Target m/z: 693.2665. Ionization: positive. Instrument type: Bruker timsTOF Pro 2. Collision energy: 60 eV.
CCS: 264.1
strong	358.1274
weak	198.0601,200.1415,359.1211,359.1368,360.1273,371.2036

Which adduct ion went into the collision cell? [2M+Na]+. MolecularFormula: C18H17N5O2. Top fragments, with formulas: 358.1274 C18H17N5NaO2+. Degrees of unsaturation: 13.
